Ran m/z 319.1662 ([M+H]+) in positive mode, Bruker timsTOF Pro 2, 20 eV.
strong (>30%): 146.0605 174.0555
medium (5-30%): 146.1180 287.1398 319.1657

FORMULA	C17H22N2O4
FRAGMENTS	287.1398 C16H19N2O3+, 174.0555 C10H8NO2+, 146.0605 C9H8NO+
SMILES	COCCC1COCCN1C(=O)CN1Cc2ccccc2C1=O
